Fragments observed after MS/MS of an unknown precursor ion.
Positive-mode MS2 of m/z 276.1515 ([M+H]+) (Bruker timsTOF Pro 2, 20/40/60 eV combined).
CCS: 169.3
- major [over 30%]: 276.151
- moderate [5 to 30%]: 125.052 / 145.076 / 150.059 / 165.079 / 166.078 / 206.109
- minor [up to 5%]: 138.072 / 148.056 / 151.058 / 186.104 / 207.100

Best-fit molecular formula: C15H18FN3O. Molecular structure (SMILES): CCCC(=O)Nc1ccc(-n2nc(C)cc2C)c(F)c1.
